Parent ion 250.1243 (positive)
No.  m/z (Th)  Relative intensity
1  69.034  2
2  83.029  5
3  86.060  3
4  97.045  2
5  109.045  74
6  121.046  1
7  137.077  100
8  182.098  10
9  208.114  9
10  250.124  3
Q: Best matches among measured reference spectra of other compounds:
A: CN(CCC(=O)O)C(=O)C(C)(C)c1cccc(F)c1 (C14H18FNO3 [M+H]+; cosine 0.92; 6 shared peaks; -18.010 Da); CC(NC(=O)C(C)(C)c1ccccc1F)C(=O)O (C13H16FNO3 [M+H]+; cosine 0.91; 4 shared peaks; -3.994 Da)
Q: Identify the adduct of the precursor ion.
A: [M+H-CH3OH]+
Q: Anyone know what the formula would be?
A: C15H20FNO3
Q: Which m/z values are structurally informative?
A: 109.045 = fluorobenzyl
Q: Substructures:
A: ester, amide, methoxy, benzene ring, aryl fluoride
Q: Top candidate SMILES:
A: COC(=O)CC(C)NC(=O)C(C)(C)c1ccc(F)cc1
Q: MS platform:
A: Bruker timsTOF Pro 2
Q: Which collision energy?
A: 20/40/60 eV combined
Q: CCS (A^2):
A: 154.2
